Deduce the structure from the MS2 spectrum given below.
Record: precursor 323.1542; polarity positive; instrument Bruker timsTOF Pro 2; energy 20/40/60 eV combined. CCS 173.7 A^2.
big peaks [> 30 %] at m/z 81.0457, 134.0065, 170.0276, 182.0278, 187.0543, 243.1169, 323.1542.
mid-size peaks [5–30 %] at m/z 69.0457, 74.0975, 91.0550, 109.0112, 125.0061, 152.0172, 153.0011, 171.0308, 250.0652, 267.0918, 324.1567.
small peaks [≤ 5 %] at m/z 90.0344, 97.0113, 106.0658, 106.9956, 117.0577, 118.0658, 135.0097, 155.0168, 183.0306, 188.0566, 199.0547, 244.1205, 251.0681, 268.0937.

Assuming [M+H]+, subtracting the adduct gives 323.1542 - 1.0073 = 322.1469 Da for the neutral.
Mass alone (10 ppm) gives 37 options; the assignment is C15H22N4O2S, error +1.8 ppm, RDBE 7.
Fragment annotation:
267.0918 C11H15N4O2S+, loss of butene (C4H8)
250.0652 C11H12N3O2S+, loss of C4H11N
243.1169 C11H19N2O2S+, loss of C4H4N2
182.0278 C8H8NO2S+, loss of C7H15N3
170.0276 C7H8NO2S+, loss of C8H15N3
152.0172 C7H6NOS+, loss of C8H17N3O
134.0065 C7H4NS+, loss of C8H19N3O2
109.0112 C6H5S+, loss of C9H18N4O2
81.0457 C4H5N2+, loss of C11H18N2O2S
Which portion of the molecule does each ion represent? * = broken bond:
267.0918 *NS(=O)(=O)c1ccccc1CNCc1ncc[nH]1
250.0652 *S(=O)(=O)c1ccccc1CNCc1ncc[nH]1
243.1169 *NCc1ccccc1S(=O)(=O)NC(C)(C)C
182.0278 *CNCc1ccccc1S(*)(=O)=O
Conclusion: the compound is CC(C)(C)NS(=O)(=O)c1ccccc1CNCc1ncc[nH]1, formula C15H22N4O2S.
